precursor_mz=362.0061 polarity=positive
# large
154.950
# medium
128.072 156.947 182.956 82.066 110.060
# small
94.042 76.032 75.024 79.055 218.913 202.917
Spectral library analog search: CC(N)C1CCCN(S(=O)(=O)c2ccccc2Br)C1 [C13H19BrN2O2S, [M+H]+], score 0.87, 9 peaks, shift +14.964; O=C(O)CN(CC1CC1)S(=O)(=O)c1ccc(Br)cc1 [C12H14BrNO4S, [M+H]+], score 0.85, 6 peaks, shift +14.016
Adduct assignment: [M+H]+
Monoisotopic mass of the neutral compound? 360.9983
What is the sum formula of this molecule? C13H16BrNO4S
Assign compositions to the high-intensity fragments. 154.950 C6H4Br+; 128.072 C6H10NO2+; 110.060 C6H8NO+; 94.042 C6H6O+; 82.066 C5H8N+; 76.032 C6H4+
What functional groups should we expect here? carboxylic acid; sulfonamide; benzene ring; piperidine; aryl bromide
Which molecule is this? 1-(2-bromobenzenesulfonyl)-6-methylpiperidine-3-carboxylic acid
Structure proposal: O=S(=O)(c1ccccc1Br)N1CC(C(=O)O)CCC1C
MS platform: Bruker timsTOF Pro 2
CE: 60 eV
CCS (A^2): 159.5
